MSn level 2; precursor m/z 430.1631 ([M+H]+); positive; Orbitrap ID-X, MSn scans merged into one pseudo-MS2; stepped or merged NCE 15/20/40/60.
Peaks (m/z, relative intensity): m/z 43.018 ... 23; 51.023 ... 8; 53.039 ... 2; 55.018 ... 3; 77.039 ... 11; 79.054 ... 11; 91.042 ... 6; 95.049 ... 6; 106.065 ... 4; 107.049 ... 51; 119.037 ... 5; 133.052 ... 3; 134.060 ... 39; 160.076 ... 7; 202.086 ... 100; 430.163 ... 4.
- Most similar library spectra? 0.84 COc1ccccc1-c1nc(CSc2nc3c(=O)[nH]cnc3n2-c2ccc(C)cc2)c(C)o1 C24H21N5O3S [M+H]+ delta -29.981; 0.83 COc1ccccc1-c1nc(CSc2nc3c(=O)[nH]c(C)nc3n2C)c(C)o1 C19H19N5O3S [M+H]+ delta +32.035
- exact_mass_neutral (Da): 429.1549
- Which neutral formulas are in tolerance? C22H19N7O3 (+2.1 ppm), C14H23N9O5S (+3.6 ppm), C18H33ClFNO3S2 (-3.8 ppm); 80 CHNOPSFCl formulas within 5 ppm
- Give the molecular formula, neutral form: C22H19N7O3
- What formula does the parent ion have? C22H20N7O3+
- Fragment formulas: 202.086 C12H12NO2+, 160.076 C10H10NO+, 107.049 C7H7O+, 79.054 C6H7+, 77.039 C6H5+
- Any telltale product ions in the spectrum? 77.039 = phenyl
- Which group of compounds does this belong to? Organoheterocyclic compounds > Azoles > Oxazoles
- Top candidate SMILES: COc1ccccc1-c1nc(Cn2nnc(-c3nc(-c4ccccn4)no3)c2C)c(C)o1
